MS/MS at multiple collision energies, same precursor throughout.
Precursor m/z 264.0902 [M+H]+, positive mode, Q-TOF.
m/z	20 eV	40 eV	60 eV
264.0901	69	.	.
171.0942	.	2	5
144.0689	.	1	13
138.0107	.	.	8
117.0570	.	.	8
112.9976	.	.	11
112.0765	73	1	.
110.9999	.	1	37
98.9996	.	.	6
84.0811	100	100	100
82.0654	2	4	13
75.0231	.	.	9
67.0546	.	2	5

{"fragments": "144.0689 C9H8N2+; 110.9999 C6H4Cl+; 84.0811 C5H10N+; 82.0654 C5H8N+", "formula": "C13H14ClN3O", "smiles": "Clc1ccc(-c2noc(C3CCCNC3)n2)cc1"}
